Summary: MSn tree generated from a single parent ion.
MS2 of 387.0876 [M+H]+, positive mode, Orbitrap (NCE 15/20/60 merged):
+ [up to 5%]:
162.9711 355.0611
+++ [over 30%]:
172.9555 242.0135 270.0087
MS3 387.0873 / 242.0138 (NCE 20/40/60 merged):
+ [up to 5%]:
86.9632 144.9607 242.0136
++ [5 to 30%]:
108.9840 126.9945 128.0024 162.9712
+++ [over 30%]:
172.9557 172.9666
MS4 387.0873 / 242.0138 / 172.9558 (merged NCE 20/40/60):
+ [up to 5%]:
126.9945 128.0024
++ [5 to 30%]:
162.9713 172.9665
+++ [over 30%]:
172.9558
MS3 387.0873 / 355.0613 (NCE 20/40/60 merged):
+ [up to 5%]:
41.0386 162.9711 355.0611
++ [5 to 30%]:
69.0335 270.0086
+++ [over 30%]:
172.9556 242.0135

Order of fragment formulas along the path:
C17H21Cl2N2O4+, minus C6H11NO3 gives C11H10Cl2NO+, minus C4H7N gives C7H3Cl2O+
C17H21Cl2N2O4+, minus CH4O gives C16H17Cl2N2O3+
formula: C17H20Cl2N2O4
smiles: COC(=O)C(C)CNC(=O)C1CCCN1C(=O)c1cc(Cl)cc(Cl)c1
